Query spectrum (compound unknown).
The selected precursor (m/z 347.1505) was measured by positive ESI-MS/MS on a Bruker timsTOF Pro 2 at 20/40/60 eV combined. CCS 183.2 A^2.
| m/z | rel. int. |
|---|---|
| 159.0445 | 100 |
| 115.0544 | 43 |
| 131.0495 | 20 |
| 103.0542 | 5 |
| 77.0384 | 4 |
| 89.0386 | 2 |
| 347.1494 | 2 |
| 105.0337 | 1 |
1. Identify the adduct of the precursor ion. [M+H]+
2. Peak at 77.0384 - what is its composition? C6H5+
3. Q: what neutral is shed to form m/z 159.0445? C10H12N4
4. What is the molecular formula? C20H18N4O2
5. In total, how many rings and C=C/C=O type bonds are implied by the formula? 14
6. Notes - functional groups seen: amide, aniline nitrogen, nitrile, benzene ring, pyridine, piperazine
7. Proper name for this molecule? 2-[4-(2H-chromene-3-carbonyl)piperazin-1-yl]pyridine-4-carbonitrile
8. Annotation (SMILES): N#Cc1ccnc(N2CCN(C(=O)C3=Cc4ccccc4OC3)CC2)c1
